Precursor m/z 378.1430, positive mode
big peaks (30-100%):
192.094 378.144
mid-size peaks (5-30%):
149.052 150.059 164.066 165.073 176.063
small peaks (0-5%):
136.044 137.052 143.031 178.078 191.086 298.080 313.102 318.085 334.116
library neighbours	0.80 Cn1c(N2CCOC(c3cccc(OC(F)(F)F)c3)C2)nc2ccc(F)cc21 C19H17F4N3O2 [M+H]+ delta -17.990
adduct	[M+H]+
candidate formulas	C16H28ClN3OS2 (-1.3 ppm), C19H18F3N3O2 (+1.6 ppm), C10H24FN5O7S (-6.2 ppm), C16H27NO5S2 (+7.0 ppm), C11H19F4N5O5 (+9.3 ppm); 105 CHNOPSFCl formulas within 10 ppm
formula	C19H18F3N3O2
groups	methoxy, benzene ring, morpholine, imidazole, aryl fluoride
smiles	COc1cc(F)cc(F)c1C1CN(c2nc3ccc(F)cc3n2C)CCO1
instrument	Bruker timsTOF Pro 2
collision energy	20/40/60 eV combined
ccs	185.7
